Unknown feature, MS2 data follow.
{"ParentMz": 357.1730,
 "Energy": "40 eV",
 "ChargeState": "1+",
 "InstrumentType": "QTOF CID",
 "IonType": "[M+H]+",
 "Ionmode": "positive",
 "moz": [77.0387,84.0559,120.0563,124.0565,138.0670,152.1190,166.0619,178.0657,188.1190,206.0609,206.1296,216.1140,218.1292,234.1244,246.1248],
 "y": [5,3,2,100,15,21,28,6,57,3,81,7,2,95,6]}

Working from [M+H]+: M = 357.1730 - 1.0073 = 356.1657 Da.
Filtering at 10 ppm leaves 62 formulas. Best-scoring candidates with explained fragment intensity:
C18H28O5S -0.1 ppm, 100%
C12H21FN10S +0.5 ppm, 100%
C19H21FN4O2 +2.4 ppm, 100%
C9H22F2N10OS -2.7 ppm, 100%
The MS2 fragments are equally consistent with C19H21FN4O2 and with C18H28O5S; C19H21FN4O2 is the formula (+2.4 ppm, RDBE 11).
Interpreting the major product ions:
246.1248 C13H16N3O2+, loss of C6H6FN
234.1244 C12H16N3O2+, loss of C7H6FN
166.0619 C7H8N3O2+, loss of C12H14FN
124.0565 C7H7FN+, loss of C12H15N3O2
77.0387 C6H5+, loss of C13H17FN4O2; phenyl
Fragment-to-structure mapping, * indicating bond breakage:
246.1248 *CC(CC(*)=O)C(=O)Nc1cc(C2CCCC2)[nH]n1
234.1244 *C(=O)CC(*)C(=O)Nc1cc(C2CCCC2)[nH]n1
124.0565 *CN(*)c1ccccc1F
77.0387 *c1ccccc1*
Best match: O=C(Nc1cc(C2CCCC2)[nH]n1)C1CC(=O)N(c2ccccc2F)C1 [C19H21FN4O2]
